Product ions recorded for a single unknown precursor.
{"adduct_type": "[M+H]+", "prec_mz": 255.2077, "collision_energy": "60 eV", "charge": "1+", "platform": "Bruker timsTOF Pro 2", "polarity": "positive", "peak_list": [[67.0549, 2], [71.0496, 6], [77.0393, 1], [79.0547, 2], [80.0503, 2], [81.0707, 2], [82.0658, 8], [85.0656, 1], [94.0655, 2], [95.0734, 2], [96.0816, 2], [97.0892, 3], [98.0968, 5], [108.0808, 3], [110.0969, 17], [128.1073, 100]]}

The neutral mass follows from [M+H]+ as 255.2077 - 1.0073 = 254.2004 Da.
Even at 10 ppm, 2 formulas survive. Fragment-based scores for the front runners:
C14H26N2O2 +3.9 ppm, 99%
C7H23FN8O +10.0 ppm, 3%
Top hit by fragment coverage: C14H26N2O2 [+3.9 ppm, RDBE 3]
Explaining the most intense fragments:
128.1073 C7H14NO+, loss of C7H13NO
110.0969 C7H12N+, loss of C7H15NO2
98.0968 C6H12N+, loss of C8H15NO2
82.0658 C5H8N+, loss of C9H19NO2
71.0496 C4H7O+, loss of C10H20N2O
Cleavage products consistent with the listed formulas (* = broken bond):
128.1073 *C(C)N1CCC(CO)C1
110.0969 *CC1CCN(C(*)C)C1
98.0968 *NC1CCCCC1
82.0658 *CC1CCN(*)C1
These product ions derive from C1(NC(=O)C(C)N2CCC(CO)C2)CCCCC1, molecular formula C14H26N2O2.
